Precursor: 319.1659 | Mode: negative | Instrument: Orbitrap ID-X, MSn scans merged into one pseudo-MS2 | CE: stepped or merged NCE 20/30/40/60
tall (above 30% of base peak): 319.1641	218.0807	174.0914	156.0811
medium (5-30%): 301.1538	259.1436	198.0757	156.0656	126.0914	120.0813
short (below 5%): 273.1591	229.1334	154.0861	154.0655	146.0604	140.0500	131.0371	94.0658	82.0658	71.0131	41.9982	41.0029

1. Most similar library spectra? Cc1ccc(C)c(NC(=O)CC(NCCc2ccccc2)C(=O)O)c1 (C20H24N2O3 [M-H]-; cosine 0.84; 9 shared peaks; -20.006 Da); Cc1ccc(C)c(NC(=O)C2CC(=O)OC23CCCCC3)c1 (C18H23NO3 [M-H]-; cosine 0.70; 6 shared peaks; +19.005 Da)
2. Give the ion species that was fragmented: [M-H]-
3. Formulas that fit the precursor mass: C17H24N2O4 (-1.3 ppm), C11H25N6O3P (+1.9 ppm), C17H30ClFS (-2.8 ppm), C8H23F3N8S (+4.1 ppm), C14H25FN2O5 (-4.9 ppm); 13 CHNOPSFCl formulas within 5 ppm
4. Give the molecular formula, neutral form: C17H24N2O4
5. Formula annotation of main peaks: 218.0807 C12H12NO3-; 174.0914 C11H12NO-; 156.0811 C11H10N-
6. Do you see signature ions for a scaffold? 41.9982 = cyanate
7. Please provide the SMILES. CCc1ccccc1NC(=O)CC(NCC1CCCO1)C(=O)O
